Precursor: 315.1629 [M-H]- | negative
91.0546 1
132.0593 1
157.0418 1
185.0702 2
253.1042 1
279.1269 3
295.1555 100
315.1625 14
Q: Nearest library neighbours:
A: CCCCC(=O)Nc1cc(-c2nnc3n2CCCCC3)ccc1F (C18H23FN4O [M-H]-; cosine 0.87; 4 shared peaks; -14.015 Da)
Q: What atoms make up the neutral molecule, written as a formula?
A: C17H21FN4O
Q: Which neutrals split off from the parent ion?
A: FH (hydrogen fluoride) to 295.1555
Q: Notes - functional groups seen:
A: amide; benzene ring; aryl fluoride
Q: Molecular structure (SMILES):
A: CCCC(=O)Nc1cc(-c2nnc3n2CCCCC3)ccc1F
Q: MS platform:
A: Bruker timsTOF Pro 2
Q: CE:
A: 20/40/60 eV combined
Q: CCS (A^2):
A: 190.6
